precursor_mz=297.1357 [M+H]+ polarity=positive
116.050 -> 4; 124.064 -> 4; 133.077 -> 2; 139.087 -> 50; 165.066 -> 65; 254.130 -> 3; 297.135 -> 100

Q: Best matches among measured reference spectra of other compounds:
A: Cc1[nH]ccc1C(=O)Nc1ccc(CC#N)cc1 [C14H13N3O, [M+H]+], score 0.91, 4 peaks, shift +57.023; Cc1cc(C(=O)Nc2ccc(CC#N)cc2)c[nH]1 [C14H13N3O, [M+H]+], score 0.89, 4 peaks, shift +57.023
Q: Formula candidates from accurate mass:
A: C12H24O6S (-3.2 ppm), C16H16N4O2 (+3.7 ppm), C8H17F5N4O2 (+4.2 ppm), C13H20ClF3N2 (+5.8 ppm); 30 CHNOPSFCl formulas within 10 ppm
Q: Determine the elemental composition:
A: C16H16N4O2
Q: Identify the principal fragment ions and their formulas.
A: 165.066 C8H9N2O2+, 139.087 C7H11N2O+, 124.064 C6H8N2O+, 116.050 C8H6N+
Q: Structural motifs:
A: methoxy, nitrile, urea, benzene ring, pyridine
Q: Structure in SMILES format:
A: COc1ccc(C)nc1NC(=O)NCc1cccc(C#N)c1
Q: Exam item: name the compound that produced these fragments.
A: 1-[(3-cyanophenyl)methyl]-3-(3-methoxy-6-methylpyridin-2-yl)urea
Q: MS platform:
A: Bruker timsTOF Pro 2
Q: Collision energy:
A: 20 eV
Q: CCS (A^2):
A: 173.3
